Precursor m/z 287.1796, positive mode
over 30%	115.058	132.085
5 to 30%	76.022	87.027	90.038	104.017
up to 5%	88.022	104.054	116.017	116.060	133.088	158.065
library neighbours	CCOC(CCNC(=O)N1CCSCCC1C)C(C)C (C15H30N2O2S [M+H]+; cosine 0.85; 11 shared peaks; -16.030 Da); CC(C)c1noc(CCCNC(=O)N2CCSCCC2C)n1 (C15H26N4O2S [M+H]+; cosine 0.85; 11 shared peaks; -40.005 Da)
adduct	[M+H]+
candidate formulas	C22H22 (+0.6 ppm), C9H21F3N6O (-2.0 ppm), C12H20F2N6 (+2.0 ppm), C14H26N2O2S (+2.9 ppm), C7H23FN8OS (+8.3 ppm); 13 CHNOPSFCl formulas within 10 ppm
formula	C14H26N2O2S
fragments	132.085 C6H14NS+; 115.058 C6H11S+; 104.017 C3H6NOS+; 87.027 C4H7S+; 76.022 C2H6NS+
rdbe	3
smiles	CC1CC(NC(=O)N2CCSCCC2C)CC(C)O1
instrument	Bruker timsTOF Pro 2
collision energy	40 eV
ccs	166.4
